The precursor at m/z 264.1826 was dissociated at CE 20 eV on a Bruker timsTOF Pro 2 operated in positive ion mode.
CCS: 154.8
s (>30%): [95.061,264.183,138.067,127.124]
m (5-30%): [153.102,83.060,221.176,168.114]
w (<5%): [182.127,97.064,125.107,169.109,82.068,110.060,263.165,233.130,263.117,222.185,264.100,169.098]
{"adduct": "[M+H]+", "formula": "C13H21N5O", "smiles": "CN1CC2CN(C(=O)NCc3cncn3C)CC2C1"}
